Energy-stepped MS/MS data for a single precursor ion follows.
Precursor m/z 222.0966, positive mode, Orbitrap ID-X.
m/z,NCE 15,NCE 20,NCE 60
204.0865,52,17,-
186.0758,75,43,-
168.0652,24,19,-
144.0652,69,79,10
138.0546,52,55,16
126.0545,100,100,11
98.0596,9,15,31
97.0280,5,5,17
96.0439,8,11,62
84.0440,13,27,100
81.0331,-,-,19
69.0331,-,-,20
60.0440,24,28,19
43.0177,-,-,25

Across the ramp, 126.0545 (C6H8NO2+) is the base peak at the low end and 84.0440 (C4H6NO+) at the high end.
Adduct: [M+H]+
Formula: C8H15NO6
Smiles: CC(=O)NC(C=O)C(O)C(O)C(O)CO
Reported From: Phaseolus vulgaris, Homo sapiens
